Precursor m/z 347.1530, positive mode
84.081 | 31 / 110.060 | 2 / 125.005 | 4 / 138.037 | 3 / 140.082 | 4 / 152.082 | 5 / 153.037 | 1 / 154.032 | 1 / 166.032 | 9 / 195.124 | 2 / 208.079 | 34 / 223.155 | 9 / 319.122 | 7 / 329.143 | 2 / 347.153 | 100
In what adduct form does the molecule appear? [M+H]+. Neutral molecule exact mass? 346.1463. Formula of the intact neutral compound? C17H22N4O2S. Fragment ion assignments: 319.122 C15H19N4O2S+; 223.155 C11H19N4O+; 208.079 C11H14NOS+; 166.032 C8H8NOS+; 152.082 C7H10N3O+; 140.082 C6H10N3O+; 125.005 C6H5OS+; 84.081 C5H10N+. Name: 1-{4-[(3-ETHOXYPYRAZIN-2-YL)AMINO]PIPERIDIN-1-YL}-2-(THIOPHEN-2-YL)ETHAN-1-ONE. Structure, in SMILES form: CCOc1nccnc1NC1CCN(C(=O)Cc2cccs2)CC1. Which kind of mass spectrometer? Orbitrap ID-X. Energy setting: NCE 20.
